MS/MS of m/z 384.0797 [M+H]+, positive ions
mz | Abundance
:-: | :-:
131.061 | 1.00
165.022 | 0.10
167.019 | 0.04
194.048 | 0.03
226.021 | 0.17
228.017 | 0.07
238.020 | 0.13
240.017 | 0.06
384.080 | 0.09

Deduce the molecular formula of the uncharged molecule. C17H14ClN7S
Major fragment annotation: 238.020 C10H9ClN3S+, 226.021 C9H9ClN3S+
Functional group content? thioether; benzene ring; aryl chloride
Write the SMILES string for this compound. Cn1c(SCc2nnnn2-c2ccccc2)nnc1-c1ccccc1Cl
Which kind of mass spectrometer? Bruker timsTOF Pro 2
Collision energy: 20 eV
CCS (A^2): 190.6
